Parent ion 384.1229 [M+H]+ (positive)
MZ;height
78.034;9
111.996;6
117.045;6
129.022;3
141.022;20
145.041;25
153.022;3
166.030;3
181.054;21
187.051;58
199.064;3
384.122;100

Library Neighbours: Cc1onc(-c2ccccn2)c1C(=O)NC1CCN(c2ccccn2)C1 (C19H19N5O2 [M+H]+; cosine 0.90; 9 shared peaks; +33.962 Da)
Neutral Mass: 383.1149
Formula: C19H18ClN5O2
Smiles: Cc1onc(-c2ccccn2)c1C(=O)NC1CCN(c2ncccc2Cl)C1
Name: N-[1-(3-chloropyridin-2-yl)pyrrolidin-3-yl]-5-methyl-3-(pyridin-2-yl)-1,2-oxazole-4-carboxamide
Instrument: Bruker timsTOF Pro 2
Collision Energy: stepped 20/40/60 eV
Ccs: 186.0
